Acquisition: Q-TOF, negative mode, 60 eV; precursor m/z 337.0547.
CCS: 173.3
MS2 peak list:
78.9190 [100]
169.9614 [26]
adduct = [M-H]-
formula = C15H19BrN2O2
diagnostic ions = 78.9190 = bromide
smiles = O=C(CN1CC(O)CC1C1CC1)Nc1ccc(Br)cc1
